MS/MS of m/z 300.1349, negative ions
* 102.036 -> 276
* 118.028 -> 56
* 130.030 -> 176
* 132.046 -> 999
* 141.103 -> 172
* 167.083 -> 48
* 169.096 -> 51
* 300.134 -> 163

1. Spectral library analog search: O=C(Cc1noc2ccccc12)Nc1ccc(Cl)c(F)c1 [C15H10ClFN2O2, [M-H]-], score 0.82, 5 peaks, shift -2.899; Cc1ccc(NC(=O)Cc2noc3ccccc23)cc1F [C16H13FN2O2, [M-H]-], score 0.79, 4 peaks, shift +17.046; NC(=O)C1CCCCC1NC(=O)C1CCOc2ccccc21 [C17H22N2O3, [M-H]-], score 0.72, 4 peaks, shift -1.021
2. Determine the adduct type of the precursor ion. [M-H]-
3. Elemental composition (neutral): C16H19N3O3
4. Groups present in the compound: amide; nitrile; benzene ring; piperidine
5. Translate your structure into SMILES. CC1CCC(C(N)=O)CN1C(=O)COc1ccc(C#N)cc1
6. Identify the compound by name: 1-[2-(4-cyanophenoxy)acetyl]-6-methylpiperidine-3-carboxamide
7. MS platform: Bruker timsTOF Pro 2
8. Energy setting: 20 eV
9. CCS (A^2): 171.0
